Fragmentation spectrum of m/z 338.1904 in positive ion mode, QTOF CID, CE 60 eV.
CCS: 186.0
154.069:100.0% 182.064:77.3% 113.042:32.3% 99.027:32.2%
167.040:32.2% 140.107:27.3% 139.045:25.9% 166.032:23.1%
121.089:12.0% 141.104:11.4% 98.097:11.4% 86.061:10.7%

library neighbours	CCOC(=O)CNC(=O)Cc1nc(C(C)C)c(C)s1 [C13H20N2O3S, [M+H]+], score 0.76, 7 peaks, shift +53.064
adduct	[M+H]+
formula	C17H27N3O2S
smiles	CC(=O)N1CCN(C(=O)Cc2nc(C(C)C)c(C)s2)C(C)(C)C1
